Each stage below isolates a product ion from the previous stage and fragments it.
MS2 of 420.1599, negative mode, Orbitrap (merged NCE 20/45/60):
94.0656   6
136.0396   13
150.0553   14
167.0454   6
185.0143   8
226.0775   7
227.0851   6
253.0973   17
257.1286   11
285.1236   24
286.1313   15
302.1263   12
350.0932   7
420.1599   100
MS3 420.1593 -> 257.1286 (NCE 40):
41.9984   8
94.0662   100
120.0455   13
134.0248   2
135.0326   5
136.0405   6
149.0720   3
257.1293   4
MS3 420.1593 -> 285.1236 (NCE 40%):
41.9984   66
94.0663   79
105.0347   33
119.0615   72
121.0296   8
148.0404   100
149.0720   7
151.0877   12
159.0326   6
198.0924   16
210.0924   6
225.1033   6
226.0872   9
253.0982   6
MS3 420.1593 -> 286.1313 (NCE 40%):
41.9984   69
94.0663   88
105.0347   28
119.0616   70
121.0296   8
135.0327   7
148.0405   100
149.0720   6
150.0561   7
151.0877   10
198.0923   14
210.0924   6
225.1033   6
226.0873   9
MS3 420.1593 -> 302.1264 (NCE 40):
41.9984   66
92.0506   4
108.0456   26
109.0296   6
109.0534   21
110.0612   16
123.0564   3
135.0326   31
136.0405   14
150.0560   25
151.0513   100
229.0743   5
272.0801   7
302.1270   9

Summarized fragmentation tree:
C20H26N3O5S- -(C5H9NO3S)-> C15H17N2O2-
C20H26N3O5S- -(C4H9NO2S)-> C16H17N2O3-
C20H26N3O5S- -(C4H8NO2S)-> C16H18N2O3-
- What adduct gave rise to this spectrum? [M-H]-
- From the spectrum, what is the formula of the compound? C20H27N3O5S
- Common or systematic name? N-[(2,5-DIMETHOXYPHENYL)METHYL]-3,5-DIMETHYL-4-(PYRROLIDINE-1-SULFONYL)-1H-PYRROLE-2-CARBOXAMIDE
- Which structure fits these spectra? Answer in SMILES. COc1ccc(OC)c(CNC(=O)c2[nH]c(C)c(S(=O)(=O)N3CCCC3)c2C)c1
